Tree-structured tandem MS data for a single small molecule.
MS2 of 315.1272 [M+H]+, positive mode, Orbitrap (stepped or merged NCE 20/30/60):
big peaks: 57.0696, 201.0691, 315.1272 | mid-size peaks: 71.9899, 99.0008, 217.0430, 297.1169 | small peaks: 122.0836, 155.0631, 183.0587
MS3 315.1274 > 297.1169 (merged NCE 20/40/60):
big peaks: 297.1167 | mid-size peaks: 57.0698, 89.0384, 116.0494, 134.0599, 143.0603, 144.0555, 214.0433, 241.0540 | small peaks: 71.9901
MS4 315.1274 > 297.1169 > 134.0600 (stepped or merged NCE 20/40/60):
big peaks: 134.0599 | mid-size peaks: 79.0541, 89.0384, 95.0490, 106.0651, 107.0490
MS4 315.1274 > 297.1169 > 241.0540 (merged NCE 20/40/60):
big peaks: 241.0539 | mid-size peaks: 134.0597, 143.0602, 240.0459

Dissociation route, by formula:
C16H19N4OS+ -(H2O)-> C16H17N4S+ -(C4H8)-> C12H9N4S+
1. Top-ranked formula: C16H18N4OS
2. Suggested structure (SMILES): CC(C)CNc1nc(C(=O)Nc2cccc3[nH]ccc23)cs1
